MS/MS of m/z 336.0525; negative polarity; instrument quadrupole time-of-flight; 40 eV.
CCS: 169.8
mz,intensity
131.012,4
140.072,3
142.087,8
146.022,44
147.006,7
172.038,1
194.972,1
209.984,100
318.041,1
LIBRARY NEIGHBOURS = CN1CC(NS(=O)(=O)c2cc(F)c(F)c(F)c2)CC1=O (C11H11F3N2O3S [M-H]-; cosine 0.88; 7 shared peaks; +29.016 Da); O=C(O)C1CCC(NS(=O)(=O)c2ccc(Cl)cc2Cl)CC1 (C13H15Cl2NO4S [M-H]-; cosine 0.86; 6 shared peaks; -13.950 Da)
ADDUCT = [M-H]-
CANDIDATE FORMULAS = C13H14F3NO4S (+0.6 ppm), C9H14F3NO9 (-6.8 ppm), C8H21ClN3O5PS (-9.0 ppm); 93 CHNOPSFCl formulas within 10 ppm
FORMULA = C13H14F3NO4S
PRECURSOR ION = C13H13F3NO4S-
FRAGMENTS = 209.984 C6H3F3NO2S-, 142.087 C7H12NO2-, 131.012 C6H2F3-
NAME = 4-(3,4,5-trifluorobenzenesulfonamido)cyclohexane-1-carboxylic acid
SMILES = O=C(O)C1CCC(NS(=O)(=O)c2cc(F)c(F)c(F)c2)CC1
